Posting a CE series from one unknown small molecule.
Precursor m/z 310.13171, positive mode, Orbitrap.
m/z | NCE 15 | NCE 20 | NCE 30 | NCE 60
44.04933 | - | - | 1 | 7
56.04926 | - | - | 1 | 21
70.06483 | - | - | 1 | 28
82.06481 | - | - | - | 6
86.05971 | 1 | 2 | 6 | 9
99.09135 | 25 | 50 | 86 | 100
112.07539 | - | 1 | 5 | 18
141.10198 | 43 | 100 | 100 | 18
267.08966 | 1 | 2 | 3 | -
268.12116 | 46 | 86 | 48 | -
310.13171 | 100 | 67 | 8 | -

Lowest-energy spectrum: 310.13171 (C15H21ClN3O2+) on top. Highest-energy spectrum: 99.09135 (C5H11N2+) on top.
{"adduct": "[M+H]+", "fragments": "268.12116 C13H19ClN3O+; 141.10198 C7H13N2O+; 112.07539 C6H10NO+; 99.09135 C5H11N2+; 70.06483 C4H8N+; 56.04926 C3H6N+", "formula": "C15H20ClN3O2", "smiles": "CC(=O)N1CCN(CC(=O)Nc2cc(Cl)ccc2C)CC1"}
